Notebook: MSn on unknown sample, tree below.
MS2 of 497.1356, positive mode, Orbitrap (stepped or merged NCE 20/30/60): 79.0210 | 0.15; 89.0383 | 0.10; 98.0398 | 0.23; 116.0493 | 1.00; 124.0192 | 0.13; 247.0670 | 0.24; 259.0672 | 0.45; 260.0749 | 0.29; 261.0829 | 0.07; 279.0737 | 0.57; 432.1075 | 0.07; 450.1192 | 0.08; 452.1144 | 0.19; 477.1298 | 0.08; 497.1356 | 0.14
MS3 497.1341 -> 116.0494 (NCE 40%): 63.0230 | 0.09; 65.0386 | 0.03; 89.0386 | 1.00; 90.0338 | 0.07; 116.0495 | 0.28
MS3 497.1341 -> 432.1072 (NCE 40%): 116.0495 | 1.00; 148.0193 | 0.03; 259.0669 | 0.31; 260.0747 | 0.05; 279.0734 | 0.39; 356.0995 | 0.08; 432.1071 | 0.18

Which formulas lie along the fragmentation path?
C24H17F4N6O2+ -(C16H11F4N5O2)-> C8H6N+
C24H17F4N6O2+ -(CH4FNO)-> C23H13F3N5O+
adduct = [M+H]+
formula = C24H16F4N6O2
smiles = Cc1c(NC(=O)c2cc(C(N)=O)nc3cc(F)ccc23)c(C(F)(F)F)nn1Cc1ccc(C#N)cc1
